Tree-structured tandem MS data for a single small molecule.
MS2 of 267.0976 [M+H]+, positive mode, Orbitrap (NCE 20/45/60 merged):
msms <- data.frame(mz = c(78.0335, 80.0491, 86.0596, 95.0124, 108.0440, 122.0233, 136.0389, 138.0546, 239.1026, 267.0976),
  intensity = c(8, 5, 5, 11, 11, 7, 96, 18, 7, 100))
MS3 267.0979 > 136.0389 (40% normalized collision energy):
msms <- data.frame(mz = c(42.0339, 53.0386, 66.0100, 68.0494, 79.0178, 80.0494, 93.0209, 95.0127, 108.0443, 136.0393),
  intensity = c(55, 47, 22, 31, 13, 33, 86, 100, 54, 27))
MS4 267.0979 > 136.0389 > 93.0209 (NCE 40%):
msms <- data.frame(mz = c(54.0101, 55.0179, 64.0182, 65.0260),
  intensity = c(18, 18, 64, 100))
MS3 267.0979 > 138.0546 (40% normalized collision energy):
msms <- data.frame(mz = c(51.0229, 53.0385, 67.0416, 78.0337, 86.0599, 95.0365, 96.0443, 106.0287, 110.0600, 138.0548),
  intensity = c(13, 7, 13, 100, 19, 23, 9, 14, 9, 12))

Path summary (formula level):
C12H15N2O5+ -(C5H9NO3)-> C7H6NO2+ -(C2H3O)-> C5H3NO+
C12H15N2O5+ -(C5H7NO3)-> C7H8NO2+
Neutral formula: C12H14N2O5. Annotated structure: COc1ccc(C(=O)N2CCOC(C(=O)O)C2)cn1.
